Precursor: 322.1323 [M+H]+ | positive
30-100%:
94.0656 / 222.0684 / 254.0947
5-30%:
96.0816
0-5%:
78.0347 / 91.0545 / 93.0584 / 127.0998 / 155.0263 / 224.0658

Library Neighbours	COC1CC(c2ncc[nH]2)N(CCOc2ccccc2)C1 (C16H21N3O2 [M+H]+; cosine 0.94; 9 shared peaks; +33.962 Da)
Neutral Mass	321.1244
Formula	C16H20ClN3O2
Smiles	c1cc(Cl)cc(OCCN2CC(OC)CC2c2ncc[nH]2)c1
Instrument	Bruker timsTOF Pro 2
Collision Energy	40 eV
Ccs	175.7
